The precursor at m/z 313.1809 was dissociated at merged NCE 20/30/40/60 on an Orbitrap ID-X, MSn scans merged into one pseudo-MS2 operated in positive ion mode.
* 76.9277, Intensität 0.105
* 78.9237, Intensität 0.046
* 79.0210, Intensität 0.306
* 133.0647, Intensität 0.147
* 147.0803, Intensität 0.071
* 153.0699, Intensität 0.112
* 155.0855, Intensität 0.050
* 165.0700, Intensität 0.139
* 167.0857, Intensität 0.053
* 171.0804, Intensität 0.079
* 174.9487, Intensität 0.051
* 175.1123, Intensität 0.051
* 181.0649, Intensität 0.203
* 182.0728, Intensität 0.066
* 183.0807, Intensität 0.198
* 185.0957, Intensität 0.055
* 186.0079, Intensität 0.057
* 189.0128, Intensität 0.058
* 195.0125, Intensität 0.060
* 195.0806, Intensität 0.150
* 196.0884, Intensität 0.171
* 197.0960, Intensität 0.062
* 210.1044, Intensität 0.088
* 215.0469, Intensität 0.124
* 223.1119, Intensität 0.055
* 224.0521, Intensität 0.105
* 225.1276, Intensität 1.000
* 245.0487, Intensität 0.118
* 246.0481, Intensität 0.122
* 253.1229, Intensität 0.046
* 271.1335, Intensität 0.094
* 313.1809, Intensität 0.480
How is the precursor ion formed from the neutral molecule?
[M+H]+
Assigned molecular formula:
C20H24O3
Q: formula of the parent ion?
C20H25O3+
Molecule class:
Oxosteroids
Natural-product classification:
Terpenoids; Diterpenoids; Abeoabietane diterpenoids
Substructures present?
lactone; phenol; benzene ring
Title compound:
Triptophenolide
Structure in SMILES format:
C12(C)CCC3=C(COC3=O)C1CCc1c2ccc(C(C)C)c1O
Anyone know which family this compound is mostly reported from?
Celastraceae
